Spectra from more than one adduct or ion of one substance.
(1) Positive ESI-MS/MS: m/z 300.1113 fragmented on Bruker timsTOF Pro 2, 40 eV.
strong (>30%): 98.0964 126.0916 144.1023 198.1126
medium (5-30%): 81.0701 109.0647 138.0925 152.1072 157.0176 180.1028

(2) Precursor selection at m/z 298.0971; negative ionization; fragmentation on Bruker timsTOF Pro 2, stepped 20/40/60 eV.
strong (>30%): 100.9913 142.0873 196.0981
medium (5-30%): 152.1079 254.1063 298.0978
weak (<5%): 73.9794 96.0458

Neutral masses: 299.1040 from 300.1113 as [M+H]+; 299.1044 from 298.0971 as [M-H]-.
MolecularFormula: C13H18ClN3O3
Peak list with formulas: from the [M+H]+ precursor, 198.1126 C10H16NO3+, 152.1072 C9H14NO+, 144.1023 C7H14NO2+, 126.0916 C7H12NO+, 98.0964 C6H12N+
What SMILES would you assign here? CC1CCC(C(=O)O)CN1C(=O)CCn1cc(Cl)cn1
